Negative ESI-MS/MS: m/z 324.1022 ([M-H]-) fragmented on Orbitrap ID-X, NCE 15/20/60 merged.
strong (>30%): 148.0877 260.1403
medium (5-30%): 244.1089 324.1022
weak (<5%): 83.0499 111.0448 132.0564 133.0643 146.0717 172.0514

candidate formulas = C14H19N3O4S (-0.5 ppm), C17H15F4NO (+1.5 ppm), C9H20ClN7O2S (+2.2 ppm); 27 CHNOPSFCl formulas within 5 ppm
formula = C14H19N3O4S
fragments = 260.1403 C14H18N3O2-, 244.1089 C13H14N3O2-, 148.0877 C8H10N3-
neutral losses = O2S (sulfur dioxide) to 260.1403
groups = amide; aniline nitrogen; sulfonamide; benzene ring
smiles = O=C(Nc1ccc2c(c1)N(C)S(=O)(=O)N2C)C1CCOCC1
